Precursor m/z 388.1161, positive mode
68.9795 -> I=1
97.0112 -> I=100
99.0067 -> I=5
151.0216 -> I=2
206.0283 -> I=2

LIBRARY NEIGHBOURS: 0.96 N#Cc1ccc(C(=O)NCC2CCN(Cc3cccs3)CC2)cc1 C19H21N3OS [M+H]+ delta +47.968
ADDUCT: [M+H]+
FORMULA: C19H21N3O2S2
PRECURSOR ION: C19H22N3O2S2+
FRAGMENTS: 97.0112 C5H5S+
SMILES: O=C1CCSc2ccc(C(=O)N3CCN(Cc4cccs4)CC3)cc2N1
INSTRUMENT: Bruker timsTOF Pro 2
COLLISION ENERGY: 60 eV
CCS: 203.4
